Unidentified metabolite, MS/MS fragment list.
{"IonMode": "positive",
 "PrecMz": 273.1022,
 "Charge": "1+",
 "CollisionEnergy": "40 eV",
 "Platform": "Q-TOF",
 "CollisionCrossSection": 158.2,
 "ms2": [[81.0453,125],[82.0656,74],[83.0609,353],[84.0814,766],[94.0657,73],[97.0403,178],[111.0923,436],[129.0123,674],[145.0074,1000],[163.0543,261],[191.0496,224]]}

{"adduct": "[M+H]+", "formula": "C10H16N4O3S", "smiles": "Cn1cc(S(=O)(=O)NC2CCCCNC2=O)cn1"}
